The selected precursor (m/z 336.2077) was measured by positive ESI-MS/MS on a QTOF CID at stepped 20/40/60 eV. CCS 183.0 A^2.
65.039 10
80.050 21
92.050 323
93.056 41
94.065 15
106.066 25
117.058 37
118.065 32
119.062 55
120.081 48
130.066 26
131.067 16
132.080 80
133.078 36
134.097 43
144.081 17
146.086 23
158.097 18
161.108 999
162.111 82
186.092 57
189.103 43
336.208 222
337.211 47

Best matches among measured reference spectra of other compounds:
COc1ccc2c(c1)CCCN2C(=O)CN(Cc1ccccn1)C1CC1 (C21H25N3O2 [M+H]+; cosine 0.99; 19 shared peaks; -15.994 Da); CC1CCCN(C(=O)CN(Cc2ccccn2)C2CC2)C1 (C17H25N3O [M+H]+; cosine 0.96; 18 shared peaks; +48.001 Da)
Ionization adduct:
[M+H]+
Chemical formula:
C21H25N3O
Report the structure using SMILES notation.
CC1CCc2ccccc2N1C(=O)CN(Cc1ccccn1)C1CC1
